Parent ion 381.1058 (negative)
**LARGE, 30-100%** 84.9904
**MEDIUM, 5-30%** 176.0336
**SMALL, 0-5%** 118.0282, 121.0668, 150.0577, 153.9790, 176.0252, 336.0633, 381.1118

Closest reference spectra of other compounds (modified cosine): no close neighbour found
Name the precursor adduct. [M-H]-
Possible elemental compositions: C18H17F3N2O4 (-2.5 ppm), C15H25Cl2FN4S (-7.9 ppm), C17H20FN2O5P (+9.7 ppm); 150 CHNOPSFCl formulas within 10 ppm
Chemical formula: C18H17F3N2O4
What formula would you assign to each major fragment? 176.0336 C7H5F3NO-; 84.9904 CF3O-
Neutral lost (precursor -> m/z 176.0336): C11H11NO3
Functional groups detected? amide, benzene ring, piperidine, furan, trifluoromethyl
Deduced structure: C(=O)(Nc1ccccc1OC(F)(F)F)C1CCN(C(=O)c2ccco2)CC1
Which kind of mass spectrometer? Bruker timsTOF Pro 2
Energy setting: 40 eV
CCS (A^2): 198.1
